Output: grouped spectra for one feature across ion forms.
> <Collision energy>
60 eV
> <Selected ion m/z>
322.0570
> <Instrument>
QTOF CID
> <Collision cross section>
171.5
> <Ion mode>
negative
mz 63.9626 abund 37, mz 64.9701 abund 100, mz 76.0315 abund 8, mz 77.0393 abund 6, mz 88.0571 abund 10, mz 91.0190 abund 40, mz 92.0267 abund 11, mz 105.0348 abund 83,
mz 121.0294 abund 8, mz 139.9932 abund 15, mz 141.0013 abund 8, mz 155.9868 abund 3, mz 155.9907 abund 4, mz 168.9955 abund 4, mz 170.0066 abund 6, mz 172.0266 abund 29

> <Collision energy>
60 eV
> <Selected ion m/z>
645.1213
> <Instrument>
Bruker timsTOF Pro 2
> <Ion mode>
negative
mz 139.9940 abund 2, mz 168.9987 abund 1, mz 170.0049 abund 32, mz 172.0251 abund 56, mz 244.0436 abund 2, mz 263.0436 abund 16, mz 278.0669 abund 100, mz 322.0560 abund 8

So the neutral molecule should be 323.0643 from 322.0570 as [M-H]-; 323.0643 from 645.1213 as [2M-H]-.
{"formula": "C12H15F2NO5S", "fragments": "from the [2M-H]- precursor, 278.0669 C11H14F2NO3S-", "name": "4-[(2,2-difluoroethyl)(ethyl)sulfamoyl]-3-methoxybenzoic acid", "smiles": "CCN(CC(F)F)S(=O)(=O)c1ccc(C(=O)O)cc1OC"}
